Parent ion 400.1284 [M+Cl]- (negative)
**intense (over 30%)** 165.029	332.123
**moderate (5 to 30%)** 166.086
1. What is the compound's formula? C17H23N3O6
2. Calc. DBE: 8
3. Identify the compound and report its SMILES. COC(=O)C(CC(C)C)NC(=O)CCNC(=O)c1ccc([N+](=O)[O-])cc1
4. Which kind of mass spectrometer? Orbitrap ID-X
5. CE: NCE 20
